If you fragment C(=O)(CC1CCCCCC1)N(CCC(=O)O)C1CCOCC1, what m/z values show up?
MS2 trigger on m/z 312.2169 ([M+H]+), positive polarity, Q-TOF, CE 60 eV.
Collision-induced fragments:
69.0708	730	C5H9+
70.0659	429	C4H8N+
84.0451	921	C4H6NO+
85.0657	371	C5H9O+
95.0859	149	C7H11+
97.1016	437	C7H13+
102.0564	213	C4H8NO2+
114.0915	999	C6H12NO+
